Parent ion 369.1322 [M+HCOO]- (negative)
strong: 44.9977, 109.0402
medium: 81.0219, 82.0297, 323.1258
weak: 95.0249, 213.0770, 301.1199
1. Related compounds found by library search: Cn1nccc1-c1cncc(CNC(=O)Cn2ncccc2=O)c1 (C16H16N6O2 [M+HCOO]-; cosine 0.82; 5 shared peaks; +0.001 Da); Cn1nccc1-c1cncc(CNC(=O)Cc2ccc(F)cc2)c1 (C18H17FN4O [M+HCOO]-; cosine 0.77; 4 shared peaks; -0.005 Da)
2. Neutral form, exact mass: 324.1335
3. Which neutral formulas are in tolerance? C16H16N6O2 (+1.6 ppm), C15H20F4O3 (-2.7 ppm), C13H20ClF3N4 (+3.5 ppm), C15H21ClN4O2 (-4.0 ppm); 28 CHNOPSFCl formulas within 5 ppm
4. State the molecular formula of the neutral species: C16H16N6O2
5. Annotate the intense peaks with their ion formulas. 323.1258 C16H15N6O2-, 109.0402 C5H5N2O-
6. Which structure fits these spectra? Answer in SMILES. Cn1cc(-c2cc(CNC(=O)Cn3ncccc3=O)ccn2)cn1
7. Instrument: Orbitrap ID-X
8. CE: stepped or merged NCE 15/20/60
